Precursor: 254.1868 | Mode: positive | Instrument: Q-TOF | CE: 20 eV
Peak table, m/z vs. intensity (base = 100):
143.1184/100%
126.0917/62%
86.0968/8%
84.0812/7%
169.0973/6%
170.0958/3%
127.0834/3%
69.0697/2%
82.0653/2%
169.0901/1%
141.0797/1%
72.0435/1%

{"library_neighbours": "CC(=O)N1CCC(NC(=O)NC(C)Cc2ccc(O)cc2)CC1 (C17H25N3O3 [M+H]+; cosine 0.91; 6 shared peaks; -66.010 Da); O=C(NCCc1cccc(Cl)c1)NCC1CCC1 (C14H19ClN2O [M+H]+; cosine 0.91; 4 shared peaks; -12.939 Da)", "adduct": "[M+H]+", "formula": "C13H23N3O2", "fragments": "143.1184 C7H15N2O+; 126.0917 C7H12NO+; 86.0968 C5H12N+", "diagnostic_ions": "84.0812 = tetrahydropyridinium (piperidine type)", "groups": "amide; urea; piperidine", "smiles": "CC(=O)N1CCC(NC(=O)NC2CCCC2)CC1"}
